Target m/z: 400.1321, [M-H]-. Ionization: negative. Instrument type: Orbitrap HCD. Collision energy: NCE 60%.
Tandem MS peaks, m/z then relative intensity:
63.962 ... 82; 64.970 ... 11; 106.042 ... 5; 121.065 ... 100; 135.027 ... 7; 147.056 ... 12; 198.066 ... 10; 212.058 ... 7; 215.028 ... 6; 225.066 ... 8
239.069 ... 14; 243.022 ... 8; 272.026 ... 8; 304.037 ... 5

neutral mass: 401.1409
formula: C20H23N3O4S
rdbe: 11
smiles: CN1C(=O)c2cc(S(=O)(=O)NC3CCCCCC3)ccc2Oc2cccnc21
